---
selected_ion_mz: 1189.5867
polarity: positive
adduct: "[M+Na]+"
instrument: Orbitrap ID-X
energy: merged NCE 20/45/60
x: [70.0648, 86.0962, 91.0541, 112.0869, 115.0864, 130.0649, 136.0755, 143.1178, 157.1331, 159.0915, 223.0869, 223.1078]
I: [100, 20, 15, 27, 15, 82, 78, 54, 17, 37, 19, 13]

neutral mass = 1166.5985
precursor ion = C56H78N16NaO12+
fragments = 136.0755 C8H10NO+; 130.0649 C9H8N+; 70.0648 C4H8N+
diagnostic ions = 159.0915 = tryptophan immonium, 136.0755 = tyrosine immonium, 130.0649 = indolylmethyl (quinolinium), 91.0541 = benzyl/tropylium
formula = C56H78N16O12
rdbe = 26
groups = amide; lactam; phenol; alcohol; guanidine; benzene ring; indole
smiles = CCNC(=O)C1CCCN1C(=O)C(CCCN=C(N)N)NC(=O)C(CC(C)C)NC(=O)C(C)NC(=O)C(Cc1ccc(O)cc1)NC(=O)C(CO)NC(=O)C(Cc1c[nH]c2ccccc12)NC(=O)C(Cc1cnc[nH]1)NC(=O)C1CCC(=O)N1
name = Alarelin
